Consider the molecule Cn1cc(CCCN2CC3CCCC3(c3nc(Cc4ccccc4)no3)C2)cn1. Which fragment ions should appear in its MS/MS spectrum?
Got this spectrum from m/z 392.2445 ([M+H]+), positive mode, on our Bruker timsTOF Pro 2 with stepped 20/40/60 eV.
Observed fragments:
strong (>30%): 392.245 [C23H30N5O+] 124.113 [C8H14N+] 95.061 [C5H7N2+]
medium (5-30%): 91.054 [C7H7+] 260.176 81.070 [C6H9+] 152.108
weak (<5%): 123.093 [C7H11N2+] 232.182 [C14H22N3+] 79.054 [C6H7+] 109.076 [C6H9N2+] 109.065 110.096 [C7H12N+]
CCS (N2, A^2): 191.1
